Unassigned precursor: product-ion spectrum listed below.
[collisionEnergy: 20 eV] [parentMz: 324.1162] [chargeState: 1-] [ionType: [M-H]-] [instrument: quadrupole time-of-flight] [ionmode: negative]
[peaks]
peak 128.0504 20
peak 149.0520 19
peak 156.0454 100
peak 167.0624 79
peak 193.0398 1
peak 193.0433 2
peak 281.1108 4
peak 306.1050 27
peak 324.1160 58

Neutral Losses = H2O (water) to 306.1050
Formula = C18H16FN3O2
Smiles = c1[nH]c2ccccc2c1CC(=O)Nc1cc(C(N)=O)cc(F)c1C
